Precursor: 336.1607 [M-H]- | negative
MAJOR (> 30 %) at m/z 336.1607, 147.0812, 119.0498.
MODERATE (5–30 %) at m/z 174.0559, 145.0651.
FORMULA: C21H23NO3
FRAGMENTS: 174.0559 C10H8NO2-, 147.0812 C10H11O-, 145.0651 C10H9O-, 119.0498 C8H7O-
GROUPS: amide, phenol, methoxy, benzene ring
SMILES: COc1cccc(C2(NC(=O)C3CCCc4c(O)cccc43)CC2)c1
INSTRUMENT: Orbitrap ID-X
COLLISION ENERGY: stepped or merged NCE 20/45/60
